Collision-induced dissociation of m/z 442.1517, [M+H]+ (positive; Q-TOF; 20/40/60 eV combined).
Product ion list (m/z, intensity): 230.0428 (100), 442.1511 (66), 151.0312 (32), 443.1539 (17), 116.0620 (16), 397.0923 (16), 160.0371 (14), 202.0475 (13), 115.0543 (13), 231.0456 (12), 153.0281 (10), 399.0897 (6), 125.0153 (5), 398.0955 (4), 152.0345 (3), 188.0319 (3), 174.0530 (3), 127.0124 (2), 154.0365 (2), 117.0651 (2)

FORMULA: C21H23ClF3N3O2
SMILES: CC(=O)Nc1cc(C(=O)NCC(CN(C)C)c2ccc(Cl)cc2)cc(C(F)(F)F)c1
